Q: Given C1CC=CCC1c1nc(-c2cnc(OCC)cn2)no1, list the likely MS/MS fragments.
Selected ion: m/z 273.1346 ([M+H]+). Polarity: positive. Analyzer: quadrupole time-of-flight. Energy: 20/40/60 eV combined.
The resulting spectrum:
- strong (> 30 %): 79.0548 [C6H7+]	81.0704 [C6H9+]
- medium (5–30 %): 77.0392	137.0462 [C5H5N4O+]	165.0776 [C7H9N4O+]	273.1349 [C14H17N4O2+]
- weak (≤ 5 %): 109.0653
